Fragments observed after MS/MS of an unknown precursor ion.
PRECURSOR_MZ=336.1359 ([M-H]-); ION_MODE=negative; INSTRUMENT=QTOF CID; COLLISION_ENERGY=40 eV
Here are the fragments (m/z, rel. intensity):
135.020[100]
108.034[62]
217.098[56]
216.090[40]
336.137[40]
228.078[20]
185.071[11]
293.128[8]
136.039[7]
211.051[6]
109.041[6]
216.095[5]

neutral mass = 337.1426
precursor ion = C19H18N3O3-
fragments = 228.078 C12H10N3O2-, 217.098 C12H13N2O2-, 216.090 C12H12N2O2-, 135.020 C6H3N2O2-, 108.034 C5H4N2O-
formula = C19H19N3O3
rdbe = 12
groups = amide, benzene ring, pyridine
smiles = NC(=O)c1cccc(Oc2ccc(NC(=O)C3CC3C3CC3)cn2)c1
